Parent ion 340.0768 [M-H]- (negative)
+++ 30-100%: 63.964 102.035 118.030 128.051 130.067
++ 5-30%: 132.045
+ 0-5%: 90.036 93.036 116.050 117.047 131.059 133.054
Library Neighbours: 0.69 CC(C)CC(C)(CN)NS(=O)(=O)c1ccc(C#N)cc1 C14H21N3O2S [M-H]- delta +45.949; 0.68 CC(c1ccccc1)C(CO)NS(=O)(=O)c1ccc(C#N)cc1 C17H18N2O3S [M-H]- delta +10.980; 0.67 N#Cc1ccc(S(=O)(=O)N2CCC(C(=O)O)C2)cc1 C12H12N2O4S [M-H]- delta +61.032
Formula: C17H15N3O3S
Precursor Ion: C17H14N3O3S-
Fragments: 128.051 C9H6N-, 118.030 C7H4NO-, 102.035 C7H4N-
Groups: nitrile, sulfonamide, benzene ring
Smiles: CC(NS(=O)(=O)Cc1noc2ccccc12)c1ccc(C#N)cc1
Instrument: Bruker timsTOF Pro 2
Collision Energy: 60 eV
Ccs: 175.3
